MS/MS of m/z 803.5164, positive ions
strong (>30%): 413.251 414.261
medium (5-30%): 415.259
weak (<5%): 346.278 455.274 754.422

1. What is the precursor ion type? [2M+Na]+
2. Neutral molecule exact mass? 390.2631
3. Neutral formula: C21H34N4O3
4. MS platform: Bruker timsTOF Pro 2
5. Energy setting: 40 eV
6. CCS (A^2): 281.7
